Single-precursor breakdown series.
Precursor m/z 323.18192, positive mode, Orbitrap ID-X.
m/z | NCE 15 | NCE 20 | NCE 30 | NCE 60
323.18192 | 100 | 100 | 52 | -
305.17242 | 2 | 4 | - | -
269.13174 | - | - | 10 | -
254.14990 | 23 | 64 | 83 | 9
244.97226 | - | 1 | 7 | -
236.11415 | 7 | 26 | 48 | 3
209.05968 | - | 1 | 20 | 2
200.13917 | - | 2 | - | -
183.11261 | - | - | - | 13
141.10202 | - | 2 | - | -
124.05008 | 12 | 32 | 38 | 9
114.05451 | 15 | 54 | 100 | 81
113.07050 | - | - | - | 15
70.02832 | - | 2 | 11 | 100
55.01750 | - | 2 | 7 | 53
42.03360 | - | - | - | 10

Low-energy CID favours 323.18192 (C14H23N6O3+), whereas high-energy CID favours 70.02832 (C3H4NO+).
Which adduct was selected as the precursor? [M+H]+
Annotated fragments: 254.14990 C12H20N3O3+; 236.11415 C10H14N5O2+; 183.11261 C9H15N2O2+; 124.05008 C5H6N3O+; 114.05451 C5H8NO2+; 113.07050 C5H9N2O+; 70.02832 C3H4NO+; 55.01750 C3H3O+
MolecularFormula: C14H22N6O3
Top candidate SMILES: O=C(CCn1cncn1)N1CCN(C(=O)N2CCOCC2)CC1
Which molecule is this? 4-({4-[3-(1H-1,2,4-triazol-1-yl)propanoyl]-1-piperazinyl}carbonyl)morpholine
